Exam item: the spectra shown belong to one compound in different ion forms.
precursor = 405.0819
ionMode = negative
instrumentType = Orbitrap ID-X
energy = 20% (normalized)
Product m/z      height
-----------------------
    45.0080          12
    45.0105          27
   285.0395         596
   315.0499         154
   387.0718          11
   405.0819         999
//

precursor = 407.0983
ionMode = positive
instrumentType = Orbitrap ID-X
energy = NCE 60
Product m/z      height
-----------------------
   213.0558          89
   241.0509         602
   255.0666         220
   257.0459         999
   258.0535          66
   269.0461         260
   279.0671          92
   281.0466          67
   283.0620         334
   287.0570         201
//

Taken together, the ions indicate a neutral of 406.0892 from 405.0819 as [M-H]-, 406.0910 from 407.0983 as [M+H]+.
- Formula: C19H18O10
- Main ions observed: from the [M-H]- precursor, 315.0499 C16H11O7-, 285.0395 C15H9O6-
- Putative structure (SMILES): O=c1c2cc(O)ccc2oc2cc(O)c(C3OC(CO)C(O)C(O)C3O)c(O)c12
- Substance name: Neolancerin
- Documented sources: Hypericum sampsonii
